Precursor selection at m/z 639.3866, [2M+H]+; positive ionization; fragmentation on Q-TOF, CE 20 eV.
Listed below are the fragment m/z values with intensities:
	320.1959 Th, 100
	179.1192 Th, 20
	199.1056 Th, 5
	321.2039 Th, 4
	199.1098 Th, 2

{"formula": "C17H25N3O3", "groups": "amide, urea, benzene ring", "smiles": "CC(NC(=O)NCC(=O)NCCc1ccccc1)C1CCCO1"}
